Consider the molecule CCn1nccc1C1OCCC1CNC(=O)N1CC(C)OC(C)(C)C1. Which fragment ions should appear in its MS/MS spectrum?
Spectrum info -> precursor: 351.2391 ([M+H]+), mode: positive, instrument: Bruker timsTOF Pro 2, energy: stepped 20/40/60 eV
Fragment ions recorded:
73.065	6
84.045	4
94.066	5
121.077	11
137.108	7
149.108	6
151.087	4
156.103	14
167.119	100
179.119	37
185.129	6
351.240	15
